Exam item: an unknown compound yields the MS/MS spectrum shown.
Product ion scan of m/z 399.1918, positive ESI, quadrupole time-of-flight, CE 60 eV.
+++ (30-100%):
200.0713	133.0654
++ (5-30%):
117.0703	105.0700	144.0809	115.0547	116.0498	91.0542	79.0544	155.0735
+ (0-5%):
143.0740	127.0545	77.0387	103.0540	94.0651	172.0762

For [M+H]+ the neutral molecule weighs 399.1918 - 1.0073 = 398.1845.
The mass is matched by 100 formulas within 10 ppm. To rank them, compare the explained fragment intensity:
C15H26N8O3S -0.8 ppm, 100%
C22H26N2O5 +0.9 ppm, 100%
C20H28F2N2O2S +1.4 ppm, 100%
C15H24ClFN10 -3.2 ppm, 100%
C16H27N6O4P +3.5 ppm, 100%
Coverage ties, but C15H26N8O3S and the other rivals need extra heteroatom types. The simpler C22H26N2O5 is right (+0.9 ppm; RDBE 11).
Fragment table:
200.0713 C12H10NO2+, loss of C10H17NO3
144.0809 C10H10N+, loss of C12H17NO5
133.0654 C9H9O+, loss of C13H18N2O4
117.0703 C9H9+, loss of C13H18N2O5
116.0498 C8H6N+, loss of C14H21NO5
115.0547 C9H7+, loss of C13H20N2O5
105.0700 C8H9+, loss of C14H18N2O5
91.0542 C7H7+, loss of C15H20N2O5; benzyl/tropylium
79.0544 C6H7+, loss of C16H20N2O5
Pieces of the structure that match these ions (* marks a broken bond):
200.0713 *C(=O)c1cc(-c2ccc(CC)cc2)on1
105.0700 *c1ccc(CC)cc1
91.0542 *Cc1ccc(*)cc1
79.0544 *c1ccc(*)cc1
Annotation: CCc1ccc(-c2cc(C(=O)N3CC4(CCOCC4)CC3CC(=O)O)no2)cc1, C22H26N2O5
